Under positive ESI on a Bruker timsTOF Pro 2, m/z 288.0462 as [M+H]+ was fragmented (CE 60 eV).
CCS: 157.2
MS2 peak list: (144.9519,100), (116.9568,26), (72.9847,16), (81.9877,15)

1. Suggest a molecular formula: C12H14ClNO3S
2. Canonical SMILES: CC1CCC(C(=O)O)N(C(=O)c2sccc2Cl)C1
